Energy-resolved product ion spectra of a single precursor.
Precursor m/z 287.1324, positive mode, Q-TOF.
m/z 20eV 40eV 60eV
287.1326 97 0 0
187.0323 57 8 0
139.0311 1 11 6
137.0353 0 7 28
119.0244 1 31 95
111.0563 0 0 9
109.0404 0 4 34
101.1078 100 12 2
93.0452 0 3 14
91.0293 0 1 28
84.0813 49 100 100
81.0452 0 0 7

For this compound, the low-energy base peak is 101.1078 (C5H13N2+) and the high-energy base peak is 84.0813 (C5H10N+).
- Adduct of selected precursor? [M+H]+
- Can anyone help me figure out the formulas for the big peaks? 187.0323 C7H5F2N2O2+, 137.0353 C6H5N2O2+, 119.0244 C6H3N2O+, 101.1078 C5H13N2+, 93.0452 C5H5N2+, 91.0293 C5H3N2+, 84.0813 C5H10N+
- Composition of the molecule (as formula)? C12H16F2N4O2
- Canonical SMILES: O=C(Nc1ccc(OC(F)F)nc1)NC1CCNCC1
- Title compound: 3-[6-(difluoromethoxy)pyridin-3-yl]-1-(piperidin-4-yl)urea
